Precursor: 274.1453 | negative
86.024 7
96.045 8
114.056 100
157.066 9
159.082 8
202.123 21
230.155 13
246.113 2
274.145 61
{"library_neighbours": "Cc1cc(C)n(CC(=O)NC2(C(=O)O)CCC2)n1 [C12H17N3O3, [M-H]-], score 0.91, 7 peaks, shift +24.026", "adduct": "[M-H]-", "candidate_formulas": "C16H21NO3 (+1.6 ppm), C10H22N5O2P (+5.3 ppm), C9H18FN7O2 (+7.2 ppm), C14H18FN5 (-7.4 ppm); 9 CHNOPSFCl formulas within 10 ppm", "formula": "C16H21NO3", "precursor_ion": "C16H20NO3-", "fragments": "230.155 C15H20NO-; 202.123 C13H16NO-; 159.082 C11H11O-; 157.066 C11H9O-; 114.056 C5H8NO2-; 96.045 C5H6NO-; 86.024 C3H4NO2-", "groups": "carboxylic acid, amide, benzene ring", "smiles": "c1(CCC(=O)NC2(C(=O)O)CCC2)ccc(C)cc1C", "instrument": "Bruker timsTOF Pro 2", "collision_energy": "stepped 20/40/60 eV", "ccs": "177.2"}
